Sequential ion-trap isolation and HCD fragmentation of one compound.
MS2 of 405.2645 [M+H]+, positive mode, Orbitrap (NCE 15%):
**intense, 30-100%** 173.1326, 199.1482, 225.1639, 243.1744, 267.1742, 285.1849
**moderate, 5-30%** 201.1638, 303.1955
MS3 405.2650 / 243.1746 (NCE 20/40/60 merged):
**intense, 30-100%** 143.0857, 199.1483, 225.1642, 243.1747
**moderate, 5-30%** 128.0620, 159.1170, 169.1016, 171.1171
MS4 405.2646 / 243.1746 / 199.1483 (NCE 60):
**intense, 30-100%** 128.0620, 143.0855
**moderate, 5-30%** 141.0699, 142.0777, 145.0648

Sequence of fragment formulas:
C24H37O5+, minus C7H14O4 gives C17H23O+, minus C2H4O gives C15H19+
Question: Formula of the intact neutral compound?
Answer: C24H36O5
Question: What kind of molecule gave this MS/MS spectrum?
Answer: Organoheterocyclic compounds > Lactones > Delta valerolactones
Question: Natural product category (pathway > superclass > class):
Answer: Polyketides / Cyclic polyketides
Question: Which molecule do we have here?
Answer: lovastatin
Question: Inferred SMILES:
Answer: C1(OC(=O)C(C)CC)CC(C)C=C2C=CC(C)C(CCC3CC(O)CC(=O)O3)C21
